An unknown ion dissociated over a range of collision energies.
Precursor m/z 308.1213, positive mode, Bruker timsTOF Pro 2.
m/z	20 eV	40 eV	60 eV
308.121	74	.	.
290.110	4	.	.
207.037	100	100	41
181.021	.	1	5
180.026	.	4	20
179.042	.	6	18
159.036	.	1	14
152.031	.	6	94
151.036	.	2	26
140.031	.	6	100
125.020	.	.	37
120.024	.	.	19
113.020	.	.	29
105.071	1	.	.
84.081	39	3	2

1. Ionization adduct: [M+H]+
2. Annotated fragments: 207.037 C10H5F2N2O+, 179.042 C9H5F2N2+, 159.036 C9H4FN2+, 113.020 C6H3F2+, 84.081 C5H10N+
3. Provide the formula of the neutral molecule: C15H15F2N3O2
4. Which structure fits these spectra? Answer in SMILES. O=C(c1cnn(-c2ccc(F)cc2F)c1)N1CCCC1CO
